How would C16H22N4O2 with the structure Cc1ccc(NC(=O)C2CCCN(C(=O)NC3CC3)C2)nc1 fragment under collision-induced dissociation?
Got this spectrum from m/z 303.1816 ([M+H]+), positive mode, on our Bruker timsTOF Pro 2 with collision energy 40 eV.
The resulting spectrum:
135.056 100
246.124 69
84.081 42
112.076 33
121.076 28
94.065 25
109.077 25
92.050 18
202.134 15
228.113 6
67.054 5
110.060 5
195.113 4
161.071 3
82.065 3
Ion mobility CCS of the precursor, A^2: 170.9
